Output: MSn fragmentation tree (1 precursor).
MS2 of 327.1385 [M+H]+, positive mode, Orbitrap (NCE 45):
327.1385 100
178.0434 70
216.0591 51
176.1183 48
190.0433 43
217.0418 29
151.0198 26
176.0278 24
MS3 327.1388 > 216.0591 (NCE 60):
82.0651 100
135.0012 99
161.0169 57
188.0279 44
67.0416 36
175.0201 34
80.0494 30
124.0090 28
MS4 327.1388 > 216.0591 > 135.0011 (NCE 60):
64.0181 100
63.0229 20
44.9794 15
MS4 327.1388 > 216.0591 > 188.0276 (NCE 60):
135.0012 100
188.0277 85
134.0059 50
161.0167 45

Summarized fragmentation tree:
C16H19N6S+ -(C5H9N3)-> C11H10N3S+ -(C5H7N)-> C6H3N2S+
C16H19N6S+ -(C5H9N3)-> C11H10N3S+ -(C2H4)-> C9H6N3S+
Molecular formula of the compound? C16H18N6S. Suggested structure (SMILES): c1nc(N2CCC(c3nncn3C3CC3)CC2)c2ccsc2n1.
